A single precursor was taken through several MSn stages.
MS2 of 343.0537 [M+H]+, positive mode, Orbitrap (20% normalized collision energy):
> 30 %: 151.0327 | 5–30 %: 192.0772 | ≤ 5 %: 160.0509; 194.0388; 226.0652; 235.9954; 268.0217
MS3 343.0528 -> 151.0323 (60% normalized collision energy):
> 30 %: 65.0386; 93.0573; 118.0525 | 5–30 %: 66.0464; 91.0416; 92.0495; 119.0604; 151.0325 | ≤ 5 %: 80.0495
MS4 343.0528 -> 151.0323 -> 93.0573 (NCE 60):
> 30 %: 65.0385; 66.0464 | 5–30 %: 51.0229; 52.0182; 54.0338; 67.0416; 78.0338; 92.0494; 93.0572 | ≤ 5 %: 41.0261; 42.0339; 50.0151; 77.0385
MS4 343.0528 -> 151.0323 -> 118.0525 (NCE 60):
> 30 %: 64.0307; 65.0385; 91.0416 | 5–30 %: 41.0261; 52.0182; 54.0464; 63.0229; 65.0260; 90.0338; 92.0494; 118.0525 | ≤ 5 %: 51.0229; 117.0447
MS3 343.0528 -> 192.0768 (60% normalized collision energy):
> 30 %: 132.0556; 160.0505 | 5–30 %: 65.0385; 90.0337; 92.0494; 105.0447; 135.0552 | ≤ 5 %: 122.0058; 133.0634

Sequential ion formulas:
C12H15N4O4S2+ -(C5H8N2O4S)-> C7H7N2S+ -(CNS)-> C6H7N+
C12H15N4O4S2+ -(C5H8N2O4S)-> C7H7N2S+ -(HS)-> C7H6N2+
C12H15N4O4S2+ -(C3H5NO2S2)-> C9H10N3O2+
- Anyone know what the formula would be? C12H14N4O4S2
- In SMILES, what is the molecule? COC(=O)N=C(S)Nc1ccccc1NC(S)=NC(=O)OC
- Proper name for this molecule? dimethyl 4,4-o-phenylene-bis (3-thiophanate)
